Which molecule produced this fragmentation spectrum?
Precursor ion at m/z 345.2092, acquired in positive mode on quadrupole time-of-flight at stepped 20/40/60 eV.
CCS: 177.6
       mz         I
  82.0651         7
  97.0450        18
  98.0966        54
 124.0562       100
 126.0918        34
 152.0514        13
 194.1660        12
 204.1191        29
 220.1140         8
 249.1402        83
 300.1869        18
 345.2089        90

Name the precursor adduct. [M+H]+. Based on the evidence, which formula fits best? C19H25FN4O. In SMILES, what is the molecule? Cc1cc(C)n(CC2CCCCN2C(C(N)=O)c2ccc(F)cc2)n1.
